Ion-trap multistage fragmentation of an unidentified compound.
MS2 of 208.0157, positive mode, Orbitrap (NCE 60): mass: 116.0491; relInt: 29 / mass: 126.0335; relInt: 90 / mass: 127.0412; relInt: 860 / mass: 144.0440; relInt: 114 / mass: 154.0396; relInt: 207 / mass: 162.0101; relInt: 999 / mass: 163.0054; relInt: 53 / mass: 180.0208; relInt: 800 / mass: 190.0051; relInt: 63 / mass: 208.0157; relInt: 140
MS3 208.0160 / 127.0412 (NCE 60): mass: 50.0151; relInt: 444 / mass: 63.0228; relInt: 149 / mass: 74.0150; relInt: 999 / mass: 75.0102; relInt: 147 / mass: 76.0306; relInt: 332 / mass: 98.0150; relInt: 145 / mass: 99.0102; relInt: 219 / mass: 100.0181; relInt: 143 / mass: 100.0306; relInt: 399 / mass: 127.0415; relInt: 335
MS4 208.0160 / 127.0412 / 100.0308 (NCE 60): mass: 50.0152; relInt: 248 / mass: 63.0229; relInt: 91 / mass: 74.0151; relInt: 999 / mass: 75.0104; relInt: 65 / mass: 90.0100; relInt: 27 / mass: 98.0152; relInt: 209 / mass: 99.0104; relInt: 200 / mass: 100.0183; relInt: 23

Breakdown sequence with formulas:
C10H7ClNO2+, minus CH2ClO2 gives C9H5N+, minus CHN gives C8H4+
ADDUCT	[M+H]+
FORMULA	C10H6ClNO2
SMILES	O=C(O)c1cc(Cl)cc2cccnc12
NAME	6-chloroquinoline-8-carboxylic acid
